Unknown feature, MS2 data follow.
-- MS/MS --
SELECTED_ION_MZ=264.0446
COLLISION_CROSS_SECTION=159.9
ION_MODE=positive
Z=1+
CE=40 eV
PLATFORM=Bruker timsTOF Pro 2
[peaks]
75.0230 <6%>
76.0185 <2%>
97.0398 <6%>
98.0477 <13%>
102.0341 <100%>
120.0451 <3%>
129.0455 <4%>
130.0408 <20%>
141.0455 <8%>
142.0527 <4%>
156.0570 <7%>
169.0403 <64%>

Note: [M+H]+ assumed; M = 264.0446 - 1.0073 = 263.0373 Da.
Exam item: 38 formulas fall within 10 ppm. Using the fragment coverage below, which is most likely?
C6H4F3N7O2 -2.0 ppm, 100%
C11H9N3O3S +3.3 ppm, 100%
C8H7F2N3O5 +7.4 ppm, 100%
Coverage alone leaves C11H9N3O3S and C6H4F3N7O2 tied. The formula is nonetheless C11H9N3O3S (+3.3 ppm, RDBE 9).
With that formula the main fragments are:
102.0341 C7H4N+, loss of C4H6N2O3S
98.0477 C4H6N2O+, loss of C7H4NO2S
97.0398 C4H5N2O+, loss of C7H5NO2S
75.0230 C6H3+, loss of C5H7N3O3S
Fragment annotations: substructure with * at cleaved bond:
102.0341 *c1cccc(C#N)c1
98.0477 *Nc1cc(C)on1
97.0398 *Nc1cc(C)on1
75.0230 *c1cccc(*)c1
It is 3-cyano-N-(5-methyl-1,2-oxazol-3-yl)benzene-1-sulfonamide, C11H9N3O3S; SMILES string Cc1cc(NS(=O)(=O)c2cccc(C#N)c2)no1.
